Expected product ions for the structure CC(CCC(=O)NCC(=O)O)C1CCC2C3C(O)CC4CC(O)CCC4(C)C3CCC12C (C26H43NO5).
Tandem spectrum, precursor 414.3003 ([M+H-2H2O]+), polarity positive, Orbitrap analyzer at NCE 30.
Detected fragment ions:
dominant [> 30 %]: 215.180 [C16H23+] 201.164 [C15H21+] 158.081 [C7H12NO3+] 119.085 [C9H11+] 76.039 [C2H6NO2+]
intermediate [5–30 %]: 339.270 [C24H35O+] 321.259 [C24H33+] 175.148 [C13H19+] 161.132 [C12H17+] 149.132 [C11H17+] 147.117 [C11H15+] 135.117 [C10H15+]
